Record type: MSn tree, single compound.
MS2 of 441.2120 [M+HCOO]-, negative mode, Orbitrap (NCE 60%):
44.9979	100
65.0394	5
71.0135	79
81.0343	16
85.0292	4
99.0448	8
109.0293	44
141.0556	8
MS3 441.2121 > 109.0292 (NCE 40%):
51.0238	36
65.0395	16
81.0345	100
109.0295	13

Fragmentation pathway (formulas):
C22H33O9- -(C16H28O7)-> C6H5O2-
{"formula": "C21H32O7", "smiles": "COC1OC(O)C2(CCC3(O2)C(C)CC2OC(=O)C4(C)CCCC3(C)C24)C1O"}
